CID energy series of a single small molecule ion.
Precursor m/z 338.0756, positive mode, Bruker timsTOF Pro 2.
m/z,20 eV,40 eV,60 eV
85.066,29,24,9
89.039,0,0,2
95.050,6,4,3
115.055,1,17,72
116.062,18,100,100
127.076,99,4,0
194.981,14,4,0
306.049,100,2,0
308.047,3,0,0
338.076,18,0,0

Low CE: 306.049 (C15H17BrNO+) most intense. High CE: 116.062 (C9H8+) most intense.
Adduct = [M+H]+
Formula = C16H20BrNO2
Smiles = COCCC1(C(=O)NC2CC2c2ccccc2Br)CC1
